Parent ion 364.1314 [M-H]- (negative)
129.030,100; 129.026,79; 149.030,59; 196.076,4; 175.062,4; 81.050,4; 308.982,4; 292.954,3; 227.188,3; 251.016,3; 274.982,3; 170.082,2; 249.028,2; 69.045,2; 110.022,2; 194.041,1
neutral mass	365.1385
candidate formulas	C17H20FN3O5 (-0.1 ppm), C15H22F3N3O2S (+0.5 ppm), C13H19N9O2S (+1.2 ppm), C11H22F3N3O7 (-6.3 ppm), C17H20F5NO2 (-7.5 ppm); 86 CHNOPSFCl formulas within 10 ppm
formula	C15H22F3N3O2S
fragments	129.026 C5H3F2N2-
groups	sulfonamide; pyrazole; trifluoromethyl
smiles	CC1(C)C2CCC1(C)C(NS(=O)(=O)c1cnn(CC(F)(F)F)c1)C2
instrument	Bruker timsTOF Pro 2
collision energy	60 eV
ccs	199.5
